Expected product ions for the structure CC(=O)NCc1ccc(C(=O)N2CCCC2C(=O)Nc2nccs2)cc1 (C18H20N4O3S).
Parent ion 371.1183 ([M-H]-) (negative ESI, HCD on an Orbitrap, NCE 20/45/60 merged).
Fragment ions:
strong (>30%): 371.118 [C18H19N4O3S-] 99.002 [C3H3N2S-] 313.130
medium (5-30%): 196.054 [C8H10N3OS-] 138.067 97.994 [C3H2N2S-] 65.014 71.991
